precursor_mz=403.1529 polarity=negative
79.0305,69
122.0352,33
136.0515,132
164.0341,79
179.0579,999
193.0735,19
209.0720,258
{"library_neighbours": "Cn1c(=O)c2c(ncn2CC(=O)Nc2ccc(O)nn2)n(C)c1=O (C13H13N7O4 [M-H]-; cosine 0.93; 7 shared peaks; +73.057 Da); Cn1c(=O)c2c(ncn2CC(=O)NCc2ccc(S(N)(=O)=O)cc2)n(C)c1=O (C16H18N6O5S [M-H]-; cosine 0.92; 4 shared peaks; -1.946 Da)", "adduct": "[M-H]-", "neutral_mass": "404.1597", "candidate_formulas": "C14H26ClN8O2P (-0.8 ppm), C21H20N6O3 (+1.2 ppm), C14H30Cl2N4O5 (+2.1 ppm), C15H31Cl2FN4OS (+5.5 ppm), C10H26ClFN10O2S (-7.8 ppm); 145 CHNOPSFCl formulas within 10 ppm", "formula": "C21H20N6O3", "fragments": "209.0720 C13H9N2O-; 179.0579 C7H7N4O2-", "smiles": "Cn1c(=O)c2c(ncn2CC(=O)Nc2ccc(Nc3ccccc3)cc2)n(C)c1=O", "name": "2-(1,3-dimethyl-2,6-dioxo-2,3,6,7-tetrahydro-1H-purin-7-yl)-N-[4-(phenylamino)phenyl]acetamide", "instrument": "Bruker timsTOF Pro 2", "collision_energy": "40 eV", "ccs": "209.8"}
